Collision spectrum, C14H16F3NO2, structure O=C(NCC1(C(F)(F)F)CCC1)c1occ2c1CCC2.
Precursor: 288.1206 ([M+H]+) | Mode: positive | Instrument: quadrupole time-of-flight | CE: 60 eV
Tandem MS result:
#Ion m/z;rel. int. %;annotation
77.0395;59;
79.0550;10;
95.0298;6;
97.0458;18;
107.0498;4;
135.0447;100;C8H7O2+
